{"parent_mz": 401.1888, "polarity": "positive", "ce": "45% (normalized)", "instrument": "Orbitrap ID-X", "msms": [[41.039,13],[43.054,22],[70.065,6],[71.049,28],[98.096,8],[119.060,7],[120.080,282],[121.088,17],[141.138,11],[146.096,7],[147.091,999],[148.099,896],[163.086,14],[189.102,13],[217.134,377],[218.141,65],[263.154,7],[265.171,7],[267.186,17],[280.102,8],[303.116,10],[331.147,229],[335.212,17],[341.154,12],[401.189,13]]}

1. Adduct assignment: [M+H]+
2. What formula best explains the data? C22H28N2O3S
3. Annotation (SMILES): c1cc2c(cc1NS(=O)(=O)c1cc(C)c(C)cc1C)N(C(=O)C(C)C)CCC2
